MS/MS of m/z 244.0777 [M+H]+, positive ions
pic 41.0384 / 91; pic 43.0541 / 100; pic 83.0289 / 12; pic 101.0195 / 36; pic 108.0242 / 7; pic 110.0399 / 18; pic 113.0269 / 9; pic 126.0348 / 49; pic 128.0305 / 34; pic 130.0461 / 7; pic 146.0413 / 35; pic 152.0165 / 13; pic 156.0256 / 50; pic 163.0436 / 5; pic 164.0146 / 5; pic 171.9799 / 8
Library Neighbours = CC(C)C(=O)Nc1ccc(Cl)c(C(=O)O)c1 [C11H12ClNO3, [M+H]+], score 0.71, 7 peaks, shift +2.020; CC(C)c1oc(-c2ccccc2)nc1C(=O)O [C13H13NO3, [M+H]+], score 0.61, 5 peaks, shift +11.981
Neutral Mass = 243.0707
Candidate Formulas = C8H16Cl2FN3 (-0.4 ppm), C7H10FN7S (+0.7 ppm), C11H11F2NO3 (-1.1 ppm), C6H17N3O3S2 (-2.9 ppm), C14H10FNO2 (+3.6 ppm); 10 CHNOPSFCl formulas within 5 ppm
Formula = C11H11F2NO3
Precursor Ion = C11H12F2NO3+
Fragments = 156.0256 C7H4F2NO+, 146.0413 C6H6F2NO+, 126.0348 C6H5FNO+, 43.0541 C3H7+, 41.0384 C3H5+
Groups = carboxylic acid, amide, benzene ring, aryl fluoride
Smiles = CC(C)C(=O)Nc1cc(C(=O)O)c(F)cc1F
Name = 2,4-difluoro-5-(2-methylpropanamido)benzoic acid
Instrument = Orbitrap ID-X
Collision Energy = NCE 60%
